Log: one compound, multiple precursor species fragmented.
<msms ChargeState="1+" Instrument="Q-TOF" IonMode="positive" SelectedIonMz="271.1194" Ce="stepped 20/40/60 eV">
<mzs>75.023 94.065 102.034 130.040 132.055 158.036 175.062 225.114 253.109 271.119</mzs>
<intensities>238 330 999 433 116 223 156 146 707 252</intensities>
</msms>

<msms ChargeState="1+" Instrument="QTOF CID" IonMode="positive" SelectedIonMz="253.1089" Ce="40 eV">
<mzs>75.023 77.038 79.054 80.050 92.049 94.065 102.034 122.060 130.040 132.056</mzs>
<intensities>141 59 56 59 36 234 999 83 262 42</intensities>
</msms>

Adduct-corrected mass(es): 270.1121 from 271.1194 as [M+H]+; 270.1122 from 253.1089 as [M+H-H2O]+.
1. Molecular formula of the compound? C14H14N4O2
2. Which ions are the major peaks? from the [M+H]+ precursor, 253.109 C14H13N4O+; 130.040 C7H4N3+; 102.034 C7H4N+; 94.065 C6H8N+; 75.023 C6H3+
3. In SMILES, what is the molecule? O=C(c1nnc2ccccc2n1)N1CC(O)C2(CC2)C1
